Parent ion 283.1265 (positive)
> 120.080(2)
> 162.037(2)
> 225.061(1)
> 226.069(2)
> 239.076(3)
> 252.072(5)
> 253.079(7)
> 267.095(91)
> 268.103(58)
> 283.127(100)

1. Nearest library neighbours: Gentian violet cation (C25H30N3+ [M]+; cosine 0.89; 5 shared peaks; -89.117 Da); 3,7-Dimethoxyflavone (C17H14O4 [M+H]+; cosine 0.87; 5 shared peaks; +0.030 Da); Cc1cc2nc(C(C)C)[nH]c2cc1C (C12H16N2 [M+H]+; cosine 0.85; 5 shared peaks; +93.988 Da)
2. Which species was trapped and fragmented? [M]+
3. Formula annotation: C17H19N2S+
4. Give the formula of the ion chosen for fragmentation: C17H19N2S+
5. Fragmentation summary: 268.103 C16H16N2S+, 267.095 C16H15N2S+, 253.079 C15H13N2S+
6. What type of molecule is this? Organoheterocyclic compounds > Benzothiazoles
7. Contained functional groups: aniline nitrogen, benzene ring, thiazole
8. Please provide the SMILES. Cc1ccc2c(c1)sc(-c1ccc(N(C)C)cc1)[n+]2C
9. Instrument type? Orbitrap ID-X
10. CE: stepped or merged NCE 20/60
